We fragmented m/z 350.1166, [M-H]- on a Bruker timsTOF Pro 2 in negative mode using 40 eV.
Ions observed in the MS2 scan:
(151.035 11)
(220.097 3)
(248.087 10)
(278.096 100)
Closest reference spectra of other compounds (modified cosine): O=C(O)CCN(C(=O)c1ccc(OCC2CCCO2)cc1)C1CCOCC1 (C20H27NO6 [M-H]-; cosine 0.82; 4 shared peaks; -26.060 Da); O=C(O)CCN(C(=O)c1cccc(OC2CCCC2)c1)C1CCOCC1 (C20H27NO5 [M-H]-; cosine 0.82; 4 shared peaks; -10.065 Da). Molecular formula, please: C18H22ClNO4. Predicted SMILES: O=C(O)CCN(C(=O)C1CC1c1cccc(Cl)c1)C1CCOCC1. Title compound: 3-{1-[2-(3-chlorophenyl)cyclopropyl]-N-(oxan-4-yl)formamido}propanoic acid.
